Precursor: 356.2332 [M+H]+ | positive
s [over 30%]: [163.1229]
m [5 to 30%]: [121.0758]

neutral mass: 355.2260
formula: C21H29N3O2
precursor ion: C21H30N3O2+
fragments: 163.1229 C10H15N2+; 121.0758 C7H9N2+
smiles: CC(C)Oc1cccc(CC(=O)NC2CCCc3cn(C(C)C)nc32)c1
instrument: Orbitrap ID-X
collision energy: 30% (normalized)
